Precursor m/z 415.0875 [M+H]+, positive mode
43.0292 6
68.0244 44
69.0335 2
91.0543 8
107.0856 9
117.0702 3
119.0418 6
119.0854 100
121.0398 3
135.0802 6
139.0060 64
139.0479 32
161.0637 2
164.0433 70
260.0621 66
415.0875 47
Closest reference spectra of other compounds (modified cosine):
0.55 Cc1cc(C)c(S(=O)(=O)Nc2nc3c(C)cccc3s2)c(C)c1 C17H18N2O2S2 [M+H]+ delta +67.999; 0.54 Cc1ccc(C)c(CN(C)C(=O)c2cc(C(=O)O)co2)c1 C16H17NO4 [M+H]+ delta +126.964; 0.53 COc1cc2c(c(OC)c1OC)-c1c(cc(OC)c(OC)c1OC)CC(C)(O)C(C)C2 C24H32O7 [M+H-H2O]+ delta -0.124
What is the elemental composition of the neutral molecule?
C14H13ClF6N6
What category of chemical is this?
Triazines / Aminotriazines
Predicted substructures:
pyridine, trifluoromethyl, aryl chloride
Which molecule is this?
Vorasidenib
What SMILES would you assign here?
CC(Nc1nc(NC(C)C(F)(F)F)nc(-c2cccc(Cl)n2)n1)C(F)(F)F
Instrument:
Orbitrap ID-X
Energy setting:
stepped or merged NCE 20/60
